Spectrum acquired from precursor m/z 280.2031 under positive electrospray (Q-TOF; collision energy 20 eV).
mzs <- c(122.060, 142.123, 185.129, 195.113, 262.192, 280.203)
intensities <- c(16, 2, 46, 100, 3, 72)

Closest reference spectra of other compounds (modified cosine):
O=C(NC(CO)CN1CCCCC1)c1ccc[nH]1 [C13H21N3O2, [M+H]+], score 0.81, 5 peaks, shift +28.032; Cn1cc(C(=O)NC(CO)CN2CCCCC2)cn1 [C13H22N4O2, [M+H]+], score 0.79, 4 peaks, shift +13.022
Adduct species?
[M+H]+
State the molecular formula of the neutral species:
C15H25N3O2
Note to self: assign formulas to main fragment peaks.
195.113 C10H15N2O2+, 185.129 C9H17N2O2+, 122.060 C7H8NO+
Loss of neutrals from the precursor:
C5H11N (piperidine) to 195.113
Compound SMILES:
Cc1ccc(C(=O)NC(CO)CN2CCCCC2)n1C
